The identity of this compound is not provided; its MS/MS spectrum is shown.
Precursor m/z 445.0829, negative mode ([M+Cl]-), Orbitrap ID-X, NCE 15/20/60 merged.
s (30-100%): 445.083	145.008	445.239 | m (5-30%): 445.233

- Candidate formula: C19H23FN2O3S2
- What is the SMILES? C(Cc1ccc(S(=O)(=O)N2CCc3cc(F)ccc32)s1)NC(=O)C(C)(C)C
